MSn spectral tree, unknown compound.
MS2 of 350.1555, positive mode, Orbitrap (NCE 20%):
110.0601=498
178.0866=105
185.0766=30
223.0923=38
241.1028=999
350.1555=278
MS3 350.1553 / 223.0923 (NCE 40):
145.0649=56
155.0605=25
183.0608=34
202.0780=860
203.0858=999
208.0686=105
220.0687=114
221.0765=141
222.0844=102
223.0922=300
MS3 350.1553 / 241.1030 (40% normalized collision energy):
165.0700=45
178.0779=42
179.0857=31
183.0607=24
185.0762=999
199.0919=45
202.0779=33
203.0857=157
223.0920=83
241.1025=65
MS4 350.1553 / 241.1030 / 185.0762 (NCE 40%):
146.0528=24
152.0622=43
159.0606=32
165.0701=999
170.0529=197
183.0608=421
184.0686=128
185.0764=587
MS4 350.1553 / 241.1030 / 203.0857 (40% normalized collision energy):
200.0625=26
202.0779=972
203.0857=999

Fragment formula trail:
C22H21FNO2+, minus C6H9NO2 gives C16H12F+
C22H21FNO2+, minus C6H7NO gives C16H14FO+, minus C3H4O gives C13H10F+
C22H21FNO2+, minus C6H7NO gives C16H14FO+, minus FH3O gives C16H11+
adduct: [M+H]+
formula: C22H20FNO2
smiles: O=C(CCCc1ccc(-c2ccccc2F)cc1)Nc1ccc(O)cc1
name: CMPD1
